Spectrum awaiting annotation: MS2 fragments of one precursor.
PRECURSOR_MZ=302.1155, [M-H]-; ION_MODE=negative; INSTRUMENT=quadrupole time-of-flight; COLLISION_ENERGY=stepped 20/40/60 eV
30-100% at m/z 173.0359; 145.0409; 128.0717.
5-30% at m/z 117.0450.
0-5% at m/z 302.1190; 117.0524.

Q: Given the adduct [M-H]-, what is the neutral mass? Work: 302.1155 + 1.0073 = 303.1228 Da.
The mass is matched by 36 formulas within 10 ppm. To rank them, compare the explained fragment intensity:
C13H14FN7O -5.3 ppm, 100%
C15H17N3O4 +2.9 ppm, 99%
C7H19ClFN7O3 +1.9 ppm, 97%
C11H21F3NO3P +5.5 ppm, 97%
Fragment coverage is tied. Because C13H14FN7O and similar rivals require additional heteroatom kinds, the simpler C15H17N3O4 is chosen (+2.9 ppm; RDBE 9).
Explained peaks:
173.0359 C9H5N2O2-, loss of C6H11NO2
145.0409 C8H5N2O-, loss of C7H11NO3
128.0717 C6H10NO2-, loss of C9H6N2O2
117.0450 C7H5N2-, loss of C8H11NO4
Possible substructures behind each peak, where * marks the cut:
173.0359 *C(=O)Cn1c(=O)[nH]c2ccccc21
145.0409 *Cn1c(=O)[nH]c2ccccc21
128.0717 *N1CCCCC1C(=O)O
Structure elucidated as O=C(O)C1CCCCN1C(=O)Cn1c(=O)[nH]c2ccccc21; its formula is C15H17N3O4.
